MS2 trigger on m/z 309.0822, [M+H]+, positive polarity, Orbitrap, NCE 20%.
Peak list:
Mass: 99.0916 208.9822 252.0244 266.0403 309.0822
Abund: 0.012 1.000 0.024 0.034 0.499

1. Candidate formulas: C15H17ClN2OS (-0.3 ppm), C11H7F3N8 (+1.1 ppm), C11H16O10 (+1.9 ppm), C9H18F2O7S (+2.6 ppm), C8H14ClFN8S (+4.7 ppm); 31 CHNOPSFCl formulas within 5 ppm
2. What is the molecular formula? C15H17ClN2OS
3. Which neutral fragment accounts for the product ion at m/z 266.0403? C2H5N
4. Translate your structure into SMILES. Cc1ccc2c(Cl)c(C(=O)N3CCN(C)CC3)sc2c1
